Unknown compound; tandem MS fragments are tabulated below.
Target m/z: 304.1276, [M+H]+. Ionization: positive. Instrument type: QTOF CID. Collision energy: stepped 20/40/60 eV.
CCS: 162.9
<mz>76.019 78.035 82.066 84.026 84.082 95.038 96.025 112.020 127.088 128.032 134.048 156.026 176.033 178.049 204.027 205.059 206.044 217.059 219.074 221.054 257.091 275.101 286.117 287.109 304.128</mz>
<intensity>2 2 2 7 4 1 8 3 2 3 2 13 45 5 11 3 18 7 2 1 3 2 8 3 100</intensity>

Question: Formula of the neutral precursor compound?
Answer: C13H16F3N3O2
Question: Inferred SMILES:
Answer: NCC1CCN(C(=O)c2ncccc2OCC(F)(F)F)C1
